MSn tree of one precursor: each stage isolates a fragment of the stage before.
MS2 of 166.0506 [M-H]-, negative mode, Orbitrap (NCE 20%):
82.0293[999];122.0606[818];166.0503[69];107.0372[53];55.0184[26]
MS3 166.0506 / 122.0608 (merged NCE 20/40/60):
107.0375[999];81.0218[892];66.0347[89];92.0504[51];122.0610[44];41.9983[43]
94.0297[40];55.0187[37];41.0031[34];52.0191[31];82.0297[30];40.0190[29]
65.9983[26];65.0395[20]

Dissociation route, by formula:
C8H8NO3-, minus CO2 gives C7H8NO-
What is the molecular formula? C8H9NO3. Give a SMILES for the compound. o1nc(C2CC2)c(C(=O)O)c1C.
